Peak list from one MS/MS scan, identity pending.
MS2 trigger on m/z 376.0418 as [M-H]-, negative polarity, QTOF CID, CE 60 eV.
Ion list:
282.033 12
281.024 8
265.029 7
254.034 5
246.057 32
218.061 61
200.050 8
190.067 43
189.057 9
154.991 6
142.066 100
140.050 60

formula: C18H16ClNO4S
smiles: COc1cc(S(=O)(=O)Nc2cccc3ccccc23)c(OC)cc1Cl
